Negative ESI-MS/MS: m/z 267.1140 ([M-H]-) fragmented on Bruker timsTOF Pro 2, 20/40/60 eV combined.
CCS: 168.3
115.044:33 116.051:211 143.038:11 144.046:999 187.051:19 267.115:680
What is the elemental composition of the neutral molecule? C16H16N2O2
Assign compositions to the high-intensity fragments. 144.046 C9H6NO-; 116.051 C8H6N-; 115.044 C8H5N-
Name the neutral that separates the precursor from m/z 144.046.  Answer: C7H9NO
Candidate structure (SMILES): O=C(NCC1C2CCC21)c1cc2ccccc2[nH]c1=O
